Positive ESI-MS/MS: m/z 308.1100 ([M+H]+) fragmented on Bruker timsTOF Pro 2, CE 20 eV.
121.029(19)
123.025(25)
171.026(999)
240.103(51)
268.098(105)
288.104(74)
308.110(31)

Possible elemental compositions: C10H21Cl2F2N3O (-0.8 ppm), C16H15F2NO3 (+2.4 ppm), C10H16F2N5O2P (+5.7 ppm), C11H13F4N5O (-9.4 ppm); 41 CHNOPSFCl formulas within 10 ppm. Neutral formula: C16H15F2NO3. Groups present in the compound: amide, methoxy, benzene ring. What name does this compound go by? 2-(difluoromethoxy)-N-(2-methoxy-5-methylphenyl)benzamide. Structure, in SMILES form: COc1ccc(C)cc1NC(=O)c1ccccc1OC(F)F.
